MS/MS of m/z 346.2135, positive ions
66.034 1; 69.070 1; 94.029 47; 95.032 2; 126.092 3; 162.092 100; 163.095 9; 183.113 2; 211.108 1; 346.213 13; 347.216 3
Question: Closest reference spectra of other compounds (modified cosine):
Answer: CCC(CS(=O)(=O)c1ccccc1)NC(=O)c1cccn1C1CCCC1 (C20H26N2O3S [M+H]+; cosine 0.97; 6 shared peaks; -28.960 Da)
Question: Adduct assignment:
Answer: [M+H]+
Question: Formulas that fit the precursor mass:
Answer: C17H32NO4P (-1.9 ppm), C10H29FN7O3P (+2.5 ppm), C19H27N3O3 (+2.8 ppm), C17H24FN7 (-4.3 ppm), C16H28F5NO (-8.3 ppm); 27 CHNOPSFCl formulas within 10 ppm
Question: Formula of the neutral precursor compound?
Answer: C19H27N3O3
Question: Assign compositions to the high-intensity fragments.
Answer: 162.092 C10H12NO+, 94.029 C5H4NO+
Question: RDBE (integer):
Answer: 8
Question: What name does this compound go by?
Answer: (3aR,7aR)-2-(1-cyclopentyl-1H-pyrrole-2-carbonyl)-N-methyl-octahydropyrano[3,4-c]pyrrole-7a-carboxamide
Question: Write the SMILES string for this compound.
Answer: CNC(=O)C12CCOCC1CN(C(=O)c1cccn1C1CCCC1)C2
Question: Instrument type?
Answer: Bruker timsTOF Pro 2
Question: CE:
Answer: stepped 20/40/60 eV
Question: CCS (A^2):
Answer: 181.8
